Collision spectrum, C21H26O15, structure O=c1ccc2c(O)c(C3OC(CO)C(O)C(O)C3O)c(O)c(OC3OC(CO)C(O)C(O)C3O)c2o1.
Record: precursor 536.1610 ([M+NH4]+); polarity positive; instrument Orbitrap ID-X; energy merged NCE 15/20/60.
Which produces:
191.0341 4
195.0290 4
201.0184 4
207.0291 25
219.0292 4
221.0447 2
233.0448 3
237.0396 30
247.0604 7
261.0394 9
273.0398 3
275.0556 2
303.0503 3
339.0711 4
357.0816 100
399.0924 5
